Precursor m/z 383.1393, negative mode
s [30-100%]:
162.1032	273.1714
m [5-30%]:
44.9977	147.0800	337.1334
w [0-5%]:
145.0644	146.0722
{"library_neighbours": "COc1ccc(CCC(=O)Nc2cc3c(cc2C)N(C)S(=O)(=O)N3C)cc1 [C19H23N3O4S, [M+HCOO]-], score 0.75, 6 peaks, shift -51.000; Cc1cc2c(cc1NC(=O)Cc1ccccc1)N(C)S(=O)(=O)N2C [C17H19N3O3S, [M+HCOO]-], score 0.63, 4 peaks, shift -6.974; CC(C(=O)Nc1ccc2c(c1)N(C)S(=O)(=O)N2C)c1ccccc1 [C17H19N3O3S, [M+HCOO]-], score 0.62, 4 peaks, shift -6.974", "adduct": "[M+HCOO]-", "formula": "C15H22N4O3S", "fragments": "337.1334 C15H21N4O3S-, 273.1714 C15H21N4O-, 162.1032 C9H12N3-, 147.0800 C8H9N3-", "smiles": "c1(NC(=O)NC2CCCC2)cc2c(cc1C)N(C)S(=O)(=O)N2C", "instrument": "Orbitrap ID-X, MSn scans merged into one pseudo-MS2", "collision_energy": "stepped or merged NCE 15/20/40/60"}
